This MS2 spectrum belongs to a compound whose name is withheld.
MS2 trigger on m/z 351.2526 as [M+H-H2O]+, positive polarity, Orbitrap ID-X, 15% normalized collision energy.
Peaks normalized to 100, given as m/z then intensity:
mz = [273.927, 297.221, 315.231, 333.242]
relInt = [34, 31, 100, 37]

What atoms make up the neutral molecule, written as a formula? C21H36O5. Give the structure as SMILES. CCCCCC(C)(O)C=CC1C(O)CC(O)C1CC=CCCCC(=O)O. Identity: Carboprost.
